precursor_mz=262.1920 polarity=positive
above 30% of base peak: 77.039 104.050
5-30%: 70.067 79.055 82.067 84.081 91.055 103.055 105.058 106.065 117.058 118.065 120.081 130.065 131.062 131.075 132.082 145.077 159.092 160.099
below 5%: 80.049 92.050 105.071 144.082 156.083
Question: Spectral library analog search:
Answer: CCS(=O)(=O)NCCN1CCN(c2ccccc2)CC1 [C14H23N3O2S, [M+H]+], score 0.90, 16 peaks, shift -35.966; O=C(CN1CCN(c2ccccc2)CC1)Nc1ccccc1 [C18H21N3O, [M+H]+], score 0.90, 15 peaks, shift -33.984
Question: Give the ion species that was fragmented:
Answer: [M+H]+
Question: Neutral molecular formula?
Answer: C15H23N3O
Question: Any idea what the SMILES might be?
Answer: OC1(CN2CCN(c3ccccc3)CC2)CCNC1
Question: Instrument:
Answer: Bruker timsTOF Pro 2
Question: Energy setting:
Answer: 60 eV
Question: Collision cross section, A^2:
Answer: 164.6
